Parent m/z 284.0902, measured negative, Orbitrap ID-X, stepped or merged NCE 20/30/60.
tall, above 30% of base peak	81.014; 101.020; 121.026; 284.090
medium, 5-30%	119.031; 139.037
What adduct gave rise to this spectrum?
[M-H]-
Neutral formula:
C14H14F3NO2
SMILES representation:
O=C(O)C12CN(Cc3ccccc3)CC1(C(F)(F)F)C2
